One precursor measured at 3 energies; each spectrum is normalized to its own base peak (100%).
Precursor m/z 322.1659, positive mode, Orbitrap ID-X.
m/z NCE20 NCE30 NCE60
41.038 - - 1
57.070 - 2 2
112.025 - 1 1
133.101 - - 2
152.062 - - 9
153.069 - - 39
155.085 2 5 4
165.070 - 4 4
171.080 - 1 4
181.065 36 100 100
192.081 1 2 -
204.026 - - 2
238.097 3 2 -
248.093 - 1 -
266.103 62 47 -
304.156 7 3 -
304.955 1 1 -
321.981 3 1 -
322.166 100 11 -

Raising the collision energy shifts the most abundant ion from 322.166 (C18H20N5O+) to 181.065 (C13H9O+).
1. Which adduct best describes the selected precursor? [M+H]+
2. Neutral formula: C18H19N5O
3. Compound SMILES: n1c(NC(=O)c2ccc(-c3ccccc3)cc2)nnn1CCCC
4. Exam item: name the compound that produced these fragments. N-(2-butyl-2H-tetraazol-5-yl)[1,1'-biphenyl]-4-carboxamide
